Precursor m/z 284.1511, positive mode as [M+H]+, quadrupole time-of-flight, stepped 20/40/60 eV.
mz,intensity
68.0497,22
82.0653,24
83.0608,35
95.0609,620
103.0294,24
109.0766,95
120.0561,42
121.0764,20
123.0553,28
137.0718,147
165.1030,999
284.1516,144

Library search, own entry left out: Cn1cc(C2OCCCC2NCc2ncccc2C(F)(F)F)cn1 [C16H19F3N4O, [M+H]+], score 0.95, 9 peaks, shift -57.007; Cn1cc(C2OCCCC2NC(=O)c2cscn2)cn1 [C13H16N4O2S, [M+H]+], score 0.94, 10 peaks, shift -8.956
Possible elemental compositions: C15H17N5O (+1.8 ppm), C12H18FN5O2 (-2.2 ppm), C11H22FNO6 (+2.5 ppm), C14H21NO5 (+6.5 ppm), C12H23F2NO2S (+7.3 ppm); 16 CHNOPSFCl formulas within 10 ppm
Formula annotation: C15H17N5O
Report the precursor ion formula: C15H18N5O+
Annotate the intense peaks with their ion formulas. 165.1030 C9H13N2O+; 137.0718 C7H9N2O+; 95.0609 C5H7N2+
Propose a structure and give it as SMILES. Cn1cc(C2OCCCC2Nc2ccc(C#N)cn2)cn1
